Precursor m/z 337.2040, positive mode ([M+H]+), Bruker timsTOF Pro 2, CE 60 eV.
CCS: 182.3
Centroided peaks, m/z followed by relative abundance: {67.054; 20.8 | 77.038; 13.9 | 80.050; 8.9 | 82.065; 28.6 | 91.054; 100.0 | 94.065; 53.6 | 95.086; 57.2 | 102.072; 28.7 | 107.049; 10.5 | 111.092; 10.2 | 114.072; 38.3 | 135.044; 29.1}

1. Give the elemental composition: C17H25FN4O2
2. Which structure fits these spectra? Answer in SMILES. Cc1nc(CN2CC(F)CC2CNC(=O)CC2=CCCCC2)no1
